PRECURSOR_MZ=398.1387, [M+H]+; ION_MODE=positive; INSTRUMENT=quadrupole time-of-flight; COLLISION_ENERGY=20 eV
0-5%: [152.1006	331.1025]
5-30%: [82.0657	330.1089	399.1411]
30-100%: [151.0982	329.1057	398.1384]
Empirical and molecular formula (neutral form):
C20H20ClN5O2
Output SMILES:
O=C(CN1CCC(n2cncn2)C1)Nc1ccc(Oc2cccc(Cl)c2)cc1
